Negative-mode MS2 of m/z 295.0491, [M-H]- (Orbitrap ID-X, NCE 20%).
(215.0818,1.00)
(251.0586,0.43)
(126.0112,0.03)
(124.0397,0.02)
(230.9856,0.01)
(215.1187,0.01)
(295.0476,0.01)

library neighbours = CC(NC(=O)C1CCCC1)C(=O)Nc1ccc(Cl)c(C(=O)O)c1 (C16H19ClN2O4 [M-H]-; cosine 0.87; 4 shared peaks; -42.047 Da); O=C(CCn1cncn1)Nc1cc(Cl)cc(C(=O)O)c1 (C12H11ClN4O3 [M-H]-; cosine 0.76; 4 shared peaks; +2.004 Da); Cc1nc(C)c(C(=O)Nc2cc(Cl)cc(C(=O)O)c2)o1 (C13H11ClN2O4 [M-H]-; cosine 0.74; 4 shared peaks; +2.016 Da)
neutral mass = 296.0564
candidate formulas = C13H13ClN2O4 (0.0 ppm), C10H16O8S (-0.7 ppm), C8H14Cl2N6O2 (+2.9 ppm); 30 CHNOPSFCl formulas within 5 ppm
formula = C13H13ClN2O4
fragments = 251.0586 C12H12ClN2O2-; 215.0818 C12H11N2O2-; 126.0112 C6H5ClN-
neutral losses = CO2 (carbon dioxide) to 251.0586
smiles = O=C(CNC(=O)C1CC1)Nc1ccc(Cl)c(C(=O)O)c1
